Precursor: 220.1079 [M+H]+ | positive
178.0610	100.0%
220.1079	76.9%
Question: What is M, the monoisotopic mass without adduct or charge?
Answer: 219.1008
Question: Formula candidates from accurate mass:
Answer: C11H13N3O2 (-0.7 ppm), C6H14ClN7 (+3.2 ppm)
Question: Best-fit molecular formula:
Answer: C11H13N3O2
Question: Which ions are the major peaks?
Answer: 178.0610 C8H8N3O2+
Question: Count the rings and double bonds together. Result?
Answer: 7
Question: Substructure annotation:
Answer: carboxylic acid, pyridine, pyrazole
Question: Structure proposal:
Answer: Cc1cc(C(=O)O)c2cnn(C(C)C)c2n1
Question: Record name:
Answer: 1-Isopropyl-6-methyl-1H-pyrazolo[3,4-b]pyridine-4-carboxylic acid
Question: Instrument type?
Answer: Orbitrap ID-X
Question: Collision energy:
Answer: 20% (normalized)
